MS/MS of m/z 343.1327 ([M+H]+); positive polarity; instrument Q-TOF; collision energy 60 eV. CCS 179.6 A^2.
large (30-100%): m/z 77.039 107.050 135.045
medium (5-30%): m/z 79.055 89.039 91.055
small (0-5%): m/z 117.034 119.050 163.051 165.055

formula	C15H22N2O5S
groups	carboxylic acid; methoxy; tertiary amine; sulfonamide; benzene ring; pyrrolidine
smiles	CCNS(=O)(=O)C1CCN(Cc2cc(C(=O)O)ccc2OC)C1
name	3-{[3-(ethylsulfamoyl)pyrrolidin-1-yl]methyl}-4-methoxybenzoic acid
